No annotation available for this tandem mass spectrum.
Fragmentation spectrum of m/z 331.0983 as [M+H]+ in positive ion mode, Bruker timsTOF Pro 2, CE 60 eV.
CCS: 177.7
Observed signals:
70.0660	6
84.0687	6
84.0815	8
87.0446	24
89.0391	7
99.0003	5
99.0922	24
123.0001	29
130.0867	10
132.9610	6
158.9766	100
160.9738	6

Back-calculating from [M+H]+, 331.0983 - 1.0073 yields a neutral mass of 330.0910 Da.
A 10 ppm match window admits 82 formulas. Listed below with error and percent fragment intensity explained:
C15H20Cl2N2O2 +2.5 ppm, 95%
C14H20ClN2O3P +3.1 ppm, 95%
C13H16ClFN4O3 +4.6 ppm, 92%
Result: C15H20Cl2N2O2 (+2.5 ppm, RDBE 6). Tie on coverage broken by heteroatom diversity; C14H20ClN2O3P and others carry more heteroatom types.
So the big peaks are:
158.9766 C7H5Cl2+, loss of C8H16N2O2
130.0867 C6H12NO2+, loss of C9H9Cl2N
123.0001 C7H4Cl+, loss of C8H17ClN2O2
99.0922 C5H11N2+, loss of C10H10Cl2O2
87.0446 C4H7O2+, loss of C11H14Cl2N2
Rough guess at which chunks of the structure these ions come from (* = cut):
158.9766 *Cc1cccc(Cl)c1Cl
87.0446 *CCCC(=O)O
The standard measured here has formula C15H20Cl2N2O2 and structure O=C(O)CCCN1CCN(Cc2cccc(Cl)c2Cl)CC1.
